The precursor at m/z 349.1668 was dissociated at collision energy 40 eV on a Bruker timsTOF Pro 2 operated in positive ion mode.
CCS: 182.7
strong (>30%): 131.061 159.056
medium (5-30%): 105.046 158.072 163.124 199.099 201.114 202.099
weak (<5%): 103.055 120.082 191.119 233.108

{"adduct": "[M+H]+", "precursor_ion": "C20H21N4O2+", "fragments": "202.099 C11H12N3O+, 201.114 C11H13N4+, 159.056 C9H7N2O+, 158.072 C9H8N3+, 131.061 C8H7N2+", "formula": "C20H20N4O2", "rdbe": "13", "groups": "amide; lactam; benzene ring; pyridine; piperazine; imidazole", "smiles": "Cc1ccccc1C1C(=O)NCCN1C(=O)Cc1cn2ccccc2n1"}
